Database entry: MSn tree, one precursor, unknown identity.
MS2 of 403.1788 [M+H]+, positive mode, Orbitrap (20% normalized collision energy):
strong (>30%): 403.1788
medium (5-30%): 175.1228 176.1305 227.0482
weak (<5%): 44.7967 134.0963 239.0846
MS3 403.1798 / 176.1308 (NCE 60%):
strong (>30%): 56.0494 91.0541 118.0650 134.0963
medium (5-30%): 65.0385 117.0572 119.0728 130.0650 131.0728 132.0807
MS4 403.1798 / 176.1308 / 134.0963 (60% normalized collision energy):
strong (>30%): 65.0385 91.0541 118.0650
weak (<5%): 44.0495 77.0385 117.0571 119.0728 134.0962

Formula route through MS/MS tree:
C20H27N4O3S+, minus C9H11N2O3S gives C11H16N2+, minus C2H4N gives C9H12N+
Composition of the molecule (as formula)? C20H26N4O3S. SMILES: Cc1ccccc1N1CCN(S(=O)(=O)c2cc3n(c2)CCCN(C)C3=O)CC1. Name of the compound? 2-METHYL-8-{[4-(2-METHYLPHENYL)PIPERAZIN-1-YL]SULFONYL}-1H,2H,3H,4H,5H-PYRROLO[1,2-A][1,4]DIAZEPIN-1-ONE.
